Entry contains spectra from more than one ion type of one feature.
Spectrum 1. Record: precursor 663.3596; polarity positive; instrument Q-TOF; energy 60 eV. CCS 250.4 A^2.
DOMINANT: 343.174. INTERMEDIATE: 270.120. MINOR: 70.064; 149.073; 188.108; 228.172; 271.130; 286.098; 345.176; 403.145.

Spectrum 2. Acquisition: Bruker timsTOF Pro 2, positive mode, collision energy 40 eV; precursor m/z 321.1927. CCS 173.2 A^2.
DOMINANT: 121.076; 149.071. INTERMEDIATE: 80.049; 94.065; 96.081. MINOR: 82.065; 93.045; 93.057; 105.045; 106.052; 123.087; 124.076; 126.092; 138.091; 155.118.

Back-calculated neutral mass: 320.1852 from 663.3596 as [2M+Na]+, 320.1854 from 321.1927 as [M+H]+.
FORMULA: C16H24N4O3
FRAGMENTS: from the [2M+Na]+ precursor, 343.174 C16H24N4NaO3+
SMILES: CNC(=O)CC1(O)CCCN(C(=O)c2cnn(C)c2C2CC2)C1
NAME: 2-[1-(5-cyclopropyl-1-methyl-1H-pyrazole-4-carbonyl)-3-hydroxypiperidin-3-yl]-N-methylacetamide
